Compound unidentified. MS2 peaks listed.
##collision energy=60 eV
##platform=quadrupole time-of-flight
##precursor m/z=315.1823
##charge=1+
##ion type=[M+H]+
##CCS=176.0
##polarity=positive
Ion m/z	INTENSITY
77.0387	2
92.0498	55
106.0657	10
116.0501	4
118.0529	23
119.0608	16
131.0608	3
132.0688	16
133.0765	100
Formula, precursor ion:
C17H23N4O2+
Which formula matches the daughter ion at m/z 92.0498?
C6H6N+
Identify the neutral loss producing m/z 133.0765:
C9H14N2O2
Telltale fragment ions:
77.0387 = phenyl
Top-ranked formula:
C17H22N4O2
Rings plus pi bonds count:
9
Molecular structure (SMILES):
CC1CN(Cc2noc(C(C)(C)C)n2)c2ccccc2NC1=O
